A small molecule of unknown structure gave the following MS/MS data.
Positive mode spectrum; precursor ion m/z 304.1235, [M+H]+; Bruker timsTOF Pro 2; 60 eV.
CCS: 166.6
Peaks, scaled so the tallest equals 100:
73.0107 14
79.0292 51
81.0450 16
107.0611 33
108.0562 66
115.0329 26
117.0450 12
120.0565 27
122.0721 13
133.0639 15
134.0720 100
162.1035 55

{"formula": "C14H17N5OS", "smiles": "Cc1cnc(NC(=O)C2CCCN(c3cnccn3)C2)s1", "name": "N-(5-methyl-1,3-thiazol-2-yl)-1-(pyrazin-2-yl)piperidine-3-carboxamide"}
